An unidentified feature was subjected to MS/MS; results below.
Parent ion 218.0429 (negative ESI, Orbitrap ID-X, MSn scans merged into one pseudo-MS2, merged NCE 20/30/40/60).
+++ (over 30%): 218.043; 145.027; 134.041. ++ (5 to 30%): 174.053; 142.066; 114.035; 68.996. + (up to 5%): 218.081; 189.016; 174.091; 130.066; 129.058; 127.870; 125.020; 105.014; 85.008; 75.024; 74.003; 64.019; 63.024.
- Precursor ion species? [M-H]-
- Write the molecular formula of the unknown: C9H8F3NO2
- Anyone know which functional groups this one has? carboxylic acid, aniline nitrogen, benzene ring, trifluoromethyl
- Connectivity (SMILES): O=C(O)CNc1ccccc1C(F)(F)F
